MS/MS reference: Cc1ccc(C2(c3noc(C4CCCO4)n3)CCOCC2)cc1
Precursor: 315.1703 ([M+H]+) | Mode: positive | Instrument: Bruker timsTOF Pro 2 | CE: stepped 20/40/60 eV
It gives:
- dominant (> 30 %): 173.0978 200.1083 217.1345 315.1712
- intermediate (5–30 %): 91.0550 105.0706 115.0550 117.0706 119.0862 129.0703 130.0747 131.0838 145.1020 157.0884 158.0793 170.0972 172.1103 175.1128 187.1236
- minor (≤ 5 %): 156.0822
